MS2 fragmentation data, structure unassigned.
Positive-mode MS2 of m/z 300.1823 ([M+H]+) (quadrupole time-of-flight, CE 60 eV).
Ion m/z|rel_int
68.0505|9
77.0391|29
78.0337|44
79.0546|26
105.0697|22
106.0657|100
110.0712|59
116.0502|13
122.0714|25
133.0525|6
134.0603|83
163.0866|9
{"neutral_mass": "299.1746", "fragments": "134.0603 C8H8NO+, 110.0712 C5H8N3+, 106.0657 C7H8N+, 78.0337 C5H4N+, 77.0391 C6H5+", "formula": "C16H21N5O", "smiles": "CCc1cnccc1C(=O)NCc1nnc(C2CCC2)n1C"}
